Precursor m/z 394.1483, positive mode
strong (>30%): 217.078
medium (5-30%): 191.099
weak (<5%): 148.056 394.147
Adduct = [M+H]+
Neutral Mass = 393.1401
Formula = C21H17F2N5O
Precursor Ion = C21H18F2N5O+
Fragments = 217.078 C12H10FN2O+
Smiles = c1ccc(F)c(-n2cc(NC(=O)c3c(C)nn(-c4ccc(F)cc4)c3C)cn2)c1
Instrument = Bruker timsTOF Pro 2
Collision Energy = 40 eV
Ccs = 202.9
